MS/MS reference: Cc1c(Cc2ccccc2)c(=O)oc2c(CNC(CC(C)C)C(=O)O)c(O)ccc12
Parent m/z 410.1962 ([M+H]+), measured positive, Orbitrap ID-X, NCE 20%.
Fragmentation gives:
ABUNDANT	132.101 [C6H14NO2+] / 279.101 [C18H15O3+]
LESS ABUNDANT	86.096 [C5H12N+]
LOW ABUNDANCE	364.191 [C23H26NO3+] / 410.197 [C24H28NO5+]
